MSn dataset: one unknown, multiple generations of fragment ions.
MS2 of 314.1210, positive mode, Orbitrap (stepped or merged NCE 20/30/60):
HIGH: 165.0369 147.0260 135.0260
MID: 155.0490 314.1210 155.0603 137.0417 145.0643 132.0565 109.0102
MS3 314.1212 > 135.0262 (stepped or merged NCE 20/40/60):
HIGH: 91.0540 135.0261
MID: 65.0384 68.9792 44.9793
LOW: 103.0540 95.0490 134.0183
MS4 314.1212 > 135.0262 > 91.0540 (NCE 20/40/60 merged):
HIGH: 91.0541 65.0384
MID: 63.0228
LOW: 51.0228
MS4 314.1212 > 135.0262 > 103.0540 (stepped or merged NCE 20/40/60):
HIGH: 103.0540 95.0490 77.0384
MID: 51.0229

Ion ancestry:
C18H20NO2S+ -(C10H13NO2)-> C8H7S+ -(CS)-> C7H7+
C18H20NO2S+ -(C10H13NO2)-> C8H7S+ -(S)-> C8H7+
{"adduct": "[M+H-H2O]+", "formula": "C18H21NO3S", "smiles": "S(CC)c1ccccc1C(=O)NCC1(O)CCCc2occc21"}
